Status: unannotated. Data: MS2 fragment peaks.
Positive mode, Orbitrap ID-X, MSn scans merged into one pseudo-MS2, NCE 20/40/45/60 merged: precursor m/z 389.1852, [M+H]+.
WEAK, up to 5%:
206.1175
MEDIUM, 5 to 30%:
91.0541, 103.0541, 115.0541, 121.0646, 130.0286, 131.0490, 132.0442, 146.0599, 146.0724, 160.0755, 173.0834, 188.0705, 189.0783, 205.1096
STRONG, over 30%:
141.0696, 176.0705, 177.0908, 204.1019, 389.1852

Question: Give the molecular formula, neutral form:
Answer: C24H24N2O3
Question: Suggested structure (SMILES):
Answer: c1ccc2cccc(CC(=O)NN=C3CCCc4cc(OC)c(OC)cc43)c2c1
Question: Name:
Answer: N'-(6,7-dimethoxy-3,4-dihydro-1(2H)-naphthalenylidene)-2-(1-naphthyl)acetohydrazide
